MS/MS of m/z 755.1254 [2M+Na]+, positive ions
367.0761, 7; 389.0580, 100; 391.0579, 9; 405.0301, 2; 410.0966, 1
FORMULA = C16H15FN2O5S
PRECURSOR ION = C32H30F2N4NaO10S2+
RDBE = 10
INSTRUMENT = Bruker timsTOF Pro 2
COLLISION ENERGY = 20 eV
CCS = 250.7
